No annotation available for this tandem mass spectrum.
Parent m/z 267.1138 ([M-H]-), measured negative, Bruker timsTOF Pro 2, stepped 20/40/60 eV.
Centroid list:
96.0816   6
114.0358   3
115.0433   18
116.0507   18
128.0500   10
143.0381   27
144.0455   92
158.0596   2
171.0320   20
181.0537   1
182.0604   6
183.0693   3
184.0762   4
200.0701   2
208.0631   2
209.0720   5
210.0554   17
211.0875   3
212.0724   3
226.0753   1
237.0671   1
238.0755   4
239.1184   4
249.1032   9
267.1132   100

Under [M-H]-, neutral M equals 267.1138 + 1.0073 = 268.1211 Da.
21 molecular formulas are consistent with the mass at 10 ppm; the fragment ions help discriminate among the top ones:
C16H16N2O2 -0.4 ppm, 100%
C11H17ClN6 +2.8 ppm, 91%
C9H13FN8O +5.4 ppm, 92%
Best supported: C16H16N2O2, mass error -0.4 ppm, RDBE 10.
Identify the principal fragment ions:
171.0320 C10H5NO2-, loss of C6H10N
144.0455 C9H6NO-, loss of C7H9NO
143.0381 C9H5NO-, loss of C7H10NO
116.0507 C8H6N-, loss of C8H9NO2
115.0433 C8H5N-, loss of C8H10NO2
For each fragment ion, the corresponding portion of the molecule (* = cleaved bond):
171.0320 *C(=O)c1c(O)cnc2ccccc12
144.0455 *c1c(O)cnc2ccccc12
143.0381 *c1c(O)cnc2ccccc12
The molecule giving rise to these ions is C=CCN(CC=C)C(=O)c1c(O)cnc2ccccc12 (C16H16N2O2).
